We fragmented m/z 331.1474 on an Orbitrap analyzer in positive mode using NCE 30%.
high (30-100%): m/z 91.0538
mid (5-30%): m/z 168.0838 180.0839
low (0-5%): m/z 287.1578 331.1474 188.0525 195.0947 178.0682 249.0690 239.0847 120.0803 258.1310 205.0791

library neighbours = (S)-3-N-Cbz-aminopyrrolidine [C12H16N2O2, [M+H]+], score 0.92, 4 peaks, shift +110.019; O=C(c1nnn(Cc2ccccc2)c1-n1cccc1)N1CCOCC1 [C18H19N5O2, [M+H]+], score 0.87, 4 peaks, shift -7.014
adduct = [M+H]+
neutral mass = 330.1402
candidate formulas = C18H22N2O2S (-0.2 ppm), C17H24ClFO3 (+1.0 ppm), C18H19F5 (-1.7 ppm), C13H25F2O5P (-1.9 ppm); 28 CHNOPSFCl formulas within 5 ppm
formula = C18H22N2O2S
fragments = 287.1578 C17H23N2S+, 180.0839 C10H14NS+, 168.0838 C9H14NS+, 91.0538 C7H7+
smiles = O=C(NCc1nc(C2CCCCC2)cs1)OCc1ccccc1
name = benzyl ((4-cyclohexylthiazol-2-yl)methyl)carbamate
